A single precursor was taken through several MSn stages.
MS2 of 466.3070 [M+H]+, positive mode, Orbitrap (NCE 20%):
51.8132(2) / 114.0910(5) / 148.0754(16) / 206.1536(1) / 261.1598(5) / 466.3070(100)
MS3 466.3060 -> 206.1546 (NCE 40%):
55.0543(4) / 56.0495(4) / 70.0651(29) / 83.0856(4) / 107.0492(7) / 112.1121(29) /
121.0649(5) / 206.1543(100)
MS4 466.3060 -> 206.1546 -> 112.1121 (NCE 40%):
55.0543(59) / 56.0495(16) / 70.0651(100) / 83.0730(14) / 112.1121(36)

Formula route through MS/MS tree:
C28H40N3O3+ -(C15H20N2O2)-> C13H20NO+ -(C6H6O)-> C7H14N+
Q: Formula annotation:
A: C28H39N3O3
Q: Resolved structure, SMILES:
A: CC(C)C(CN1CCC(C)(c2cccc(O)c2)C(C)C1)NC(=O)C1Cc2ccc(O)cc2CN1
Q: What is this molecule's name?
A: JDTic
